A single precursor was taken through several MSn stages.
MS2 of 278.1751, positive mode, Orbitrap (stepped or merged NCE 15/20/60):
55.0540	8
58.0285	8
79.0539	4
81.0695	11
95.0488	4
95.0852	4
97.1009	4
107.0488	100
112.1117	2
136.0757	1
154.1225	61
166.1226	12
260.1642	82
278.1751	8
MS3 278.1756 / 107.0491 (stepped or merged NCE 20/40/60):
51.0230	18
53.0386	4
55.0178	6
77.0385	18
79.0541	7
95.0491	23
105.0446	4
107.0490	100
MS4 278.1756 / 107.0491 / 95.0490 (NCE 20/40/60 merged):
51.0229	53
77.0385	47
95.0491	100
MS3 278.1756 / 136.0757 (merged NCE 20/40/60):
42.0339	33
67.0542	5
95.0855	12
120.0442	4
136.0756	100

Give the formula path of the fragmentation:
C16H24NO3+, minus C9H17NO2 gives C7H7O+, minus C gives C6H7O+
C16H24NO3+, minus C8H14O2 gives C8H10NO+
Question: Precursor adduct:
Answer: [M+H]+
Question: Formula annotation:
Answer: C16H23NO3
Question: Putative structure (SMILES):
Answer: C1CCC(O)(CC(=O)N(C)Cc2ccc(O)cc2)CC1
